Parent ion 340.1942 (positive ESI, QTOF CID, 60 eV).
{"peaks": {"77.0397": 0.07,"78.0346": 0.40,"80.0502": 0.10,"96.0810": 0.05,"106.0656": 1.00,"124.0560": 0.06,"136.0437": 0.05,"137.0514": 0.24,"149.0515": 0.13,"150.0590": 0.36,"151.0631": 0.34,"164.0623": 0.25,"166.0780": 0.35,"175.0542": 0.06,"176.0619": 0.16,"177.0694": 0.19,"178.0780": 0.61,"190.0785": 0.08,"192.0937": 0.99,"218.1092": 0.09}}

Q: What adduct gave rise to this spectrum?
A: [M+H]+
Q: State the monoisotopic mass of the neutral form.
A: 339.1859
Q: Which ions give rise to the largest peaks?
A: 192.0937 C10H11FN3+, 178.0780 C9H9FN3+, 106.0656 C7H8N+
Q: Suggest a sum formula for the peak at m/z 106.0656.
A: C7H8N+
Q: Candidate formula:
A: C19H22FN5
Q: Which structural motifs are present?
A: tertiary amine, aniline nitrogen, benzene ring, pyridine, piperazine, imidazole, aryl fluoride
Q: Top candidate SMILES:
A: CC(c1ccccn1)N1CCN(c2nc3c(F)cccc3n2C)CC1
